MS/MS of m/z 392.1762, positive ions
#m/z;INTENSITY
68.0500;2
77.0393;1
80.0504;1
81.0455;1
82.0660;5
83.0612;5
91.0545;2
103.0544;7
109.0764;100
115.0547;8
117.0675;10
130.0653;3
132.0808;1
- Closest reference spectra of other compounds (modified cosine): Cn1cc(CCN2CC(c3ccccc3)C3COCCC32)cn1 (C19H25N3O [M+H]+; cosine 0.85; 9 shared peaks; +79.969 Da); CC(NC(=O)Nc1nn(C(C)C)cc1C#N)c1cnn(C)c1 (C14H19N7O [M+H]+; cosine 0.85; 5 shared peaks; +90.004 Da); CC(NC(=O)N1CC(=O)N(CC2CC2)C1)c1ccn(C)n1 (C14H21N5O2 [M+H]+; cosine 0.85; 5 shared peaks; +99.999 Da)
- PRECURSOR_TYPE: [M+H]+
- Molecular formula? C18H25N5O3S
- Peak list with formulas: 130.0653 C9H8N+, 115.0547 C9H7+, 109.0764 C6H9N2+, 103.0544 C8H7+, 83.0612 C4H7N2+
- Best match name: 5-(dimethylsulfamoyl)-N-[1-(1-methyl-1H-pyrazol-3-yl)ethyl]-1,2,3,4-tetrahydroisoquinoline-2-carboxamide
- Structural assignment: CC(NC(=O)N1CCc2c(cccc2S(=O)(=O)N(C)C)C1)c1ccn(C)n1
- Instrument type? Bruker timsTOF Pro 2
- Which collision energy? 60 eV
- Collision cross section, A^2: 191.7
